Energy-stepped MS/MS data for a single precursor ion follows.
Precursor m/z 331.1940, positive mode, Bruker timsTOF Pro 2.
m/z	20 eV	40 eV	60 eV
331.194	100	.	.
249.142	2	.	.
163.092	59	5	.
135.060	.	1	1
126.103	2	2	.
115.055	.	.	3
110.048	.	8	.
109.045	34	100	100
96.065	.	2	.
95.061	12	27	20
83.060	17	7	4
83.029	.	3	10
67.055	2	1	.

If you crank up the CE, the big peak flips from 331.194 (C18H24FN4O+) to 109.045 (C7H6F+).
{"adduct": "[M+H]+", "fragments": "163.092 C11H12F+, 109.045 C7H6F+, 95.061 C5H7N2+, 83.060 C4H7N2+", "formula": "C18H23FN4O", "smiles": "c1c(CN(C)C(=O)NC(c2ccc(F)cc2)C2CCC2)cnn1C"}
